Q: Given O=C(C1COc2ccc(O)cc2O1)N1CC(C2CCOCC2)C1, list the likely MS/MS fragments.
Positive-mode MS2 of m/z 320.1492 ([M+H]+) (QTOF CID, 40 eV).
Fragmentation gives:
123.045	1.00
142.123	0.42
151.039	0.42
196.134	0.27
84.045	0.18
95.086	0.14
79.054	0.14
107.086	0.12
95.050	0.11
81.070	0.10
91.054	0.08
124.113	0.08
125.096	0.07
96.081	0.07
67.055	0.06
77.039	0.05
98.097	0.04
105.070	0.04
125.024	0.04
83.050	0.04
Collision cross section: 177.7
